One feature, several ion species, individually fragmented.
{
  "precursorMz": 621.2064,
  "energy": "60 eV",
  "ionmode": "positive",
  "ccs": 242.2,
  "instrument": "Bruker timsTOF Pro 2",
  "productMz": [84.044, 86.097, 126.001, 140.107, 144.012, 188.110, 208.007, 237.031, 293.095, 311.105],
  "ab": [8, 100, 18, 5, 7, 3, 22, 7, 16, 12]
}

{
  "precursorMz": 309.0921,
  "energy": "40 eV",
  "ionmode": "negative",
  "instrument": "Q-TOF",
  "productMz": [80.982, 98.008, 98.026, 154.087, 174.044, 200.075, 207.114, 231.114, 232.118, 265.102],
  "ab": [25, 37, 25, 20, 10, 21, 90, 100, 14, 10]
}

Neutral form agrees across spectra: 310.0996 from 621.2064 as [2M+H]+, 310.0994 from 309.0921 as [M-H]-.
FORMULA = C14H18N2O4S
FRAGMENTS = from the [2M+H]+ precursor, 311.105 C14H19N2O4S+, 293.095 C14H17N2O3S+, 208.007 C9H6NO3S+, 126.001 C5H4NOS+, 86.097 C5H12N+
SMILES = CC(C)CN1CC(C(=O)Nc2cc(C(=O)O)cs2)CC1=O
